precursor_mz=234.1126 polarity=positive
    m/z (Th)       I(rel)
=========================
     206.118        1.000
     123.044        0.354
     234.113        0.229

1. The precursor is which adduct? [M+H-H2O]+
2. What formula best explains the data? C13H17NO4
3. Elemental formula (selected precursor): C13H16NO3+
4. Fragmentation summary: 206.118 C12H16NO2+, 123.044 C7H7O2+
5. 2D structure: Cc1cc(C)c(C(=O)N2CCCCC2C(=O)O)o1
6. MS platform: Orbitrap ID-X
7. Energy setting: NCE 15%
